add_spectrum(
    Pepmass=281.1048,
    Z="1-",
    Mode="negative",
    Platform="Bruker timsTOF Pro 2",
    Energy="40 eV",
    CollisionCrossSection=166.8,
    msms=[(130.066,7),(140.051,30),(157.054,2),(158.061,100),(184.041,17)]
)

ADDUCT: [M-H]-
FRAGMENTS: 184.041 C11H6NO2-, 158.061 C10H8NO-, 140.051 C10H6N-, 130.066 C9H8N-
FORMULA: C15H14N4O2
RDBE: 11
GROUPS: amide, phenol, benzene ring, pyridine, pyrazole
SMILES: Cc1c(C(=O)Nc2cnn(C)c2)c(O)nc2ccccc12
